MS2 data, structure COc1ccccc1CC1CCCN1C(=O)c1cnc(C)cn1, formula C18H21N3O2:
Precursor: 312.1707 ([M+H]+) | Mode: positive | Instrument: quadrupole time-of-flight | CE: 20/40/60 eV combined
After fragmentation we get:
MAJOR (>30%): 91.0542 [C7H7+],93.0448 [C5H5N2+],121.0400 [C6H5N2O+],121.0652 [C8H9O+],150.0667 [C7H8N3O+],175.1120 [C12H15O+],312.1708 [C18H22N3O2+] | MODERATE (5-30%): 66.0339 [C4H4N+],138.0665 [C6H8N3O+],204.1140 [C11H14N3O+] | MINOR (<5%): 65.0387 [C5H5+],95.0602 [C5H7N2+],147.0802 [C10H11O+],160.0884 [C9H10N3+],190.1227 [C12H16NO+],294.1589 [C18H20N3O+]
Ion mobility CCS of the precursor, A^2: 169.9
